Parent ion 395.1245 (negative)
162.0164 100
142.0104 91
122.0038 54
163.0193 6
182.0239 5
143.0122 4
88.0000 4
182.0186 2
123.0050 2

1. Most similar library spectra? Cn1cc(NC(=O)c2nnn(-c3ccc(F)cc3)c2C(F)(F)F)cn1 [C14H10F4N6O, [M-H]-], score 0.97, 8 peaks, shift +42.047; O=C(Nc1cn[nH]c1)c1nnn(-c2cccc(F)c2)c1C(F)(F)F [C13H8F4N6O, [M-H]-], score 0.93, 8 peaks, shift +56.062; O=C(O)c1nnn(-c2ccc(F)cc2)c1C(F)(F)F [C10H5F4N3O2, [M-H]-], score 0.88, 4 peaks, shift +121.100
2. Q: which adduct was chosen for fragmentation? [M-H]-
3. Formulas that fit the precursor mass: C17H16F4N6O (-1.0 ppm), C9H23F3N8O2S2 (-5.0 ppm), C15H24ClF2N4O2P (+6.1 ppm); 168 CHNOPSFCl formulas within 10 ppm
4. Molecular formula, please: C17H16F4N6O
5. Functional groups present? amide; benzene ring; pyrazole; trifluoromethyl; aryl fluoride
6. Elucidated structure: CC(C)(C)n1cc(NC(=O)c2nnn(-c3ccc(F)cc3)c2C(F)(F)F)cn1
7. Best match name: N-(1-tert-butyl-1H-pyrazol-4-yl)-1-(4-fluorophenyl)-5-(trifluoromethyl)-1H-1,2,3-triazole-4-carboxamide
8. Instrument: Bruker timsTOF Pro 2
9. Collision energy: 60 eV
10. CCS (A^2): 190.8
